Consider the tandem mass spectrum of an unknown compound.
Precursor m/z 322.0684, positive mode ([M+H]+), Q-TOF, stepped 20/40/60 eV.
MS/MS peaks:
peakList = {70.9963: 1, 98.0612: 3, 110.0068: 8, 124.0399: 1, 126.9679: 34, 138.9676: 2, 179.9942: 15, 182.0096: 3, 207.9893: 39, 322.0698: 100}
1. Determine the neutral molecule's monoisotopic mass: 321.0606
2. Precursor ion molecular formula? C14H16N3O2S2+
3. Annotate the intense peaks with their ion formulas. 207.9893 C9H6NOS2+, 182.0096 C8H8NS2+, 179.9942 C8H6NS2+, 110.0068 C5H4NS+
4. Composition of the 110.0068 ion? C5H4NS+
5. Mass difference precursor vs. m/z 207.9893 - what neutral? C5H10N2O
6. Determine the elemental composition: C14H15N3O2S2
7. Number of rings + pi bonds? 9
8. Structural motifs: amide, pyrrolidine, thiophene, thiazole
9. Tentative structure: C(=O)(c1sc(-c2cccs2)nc1C)N1CCC(C(N)=O)C1
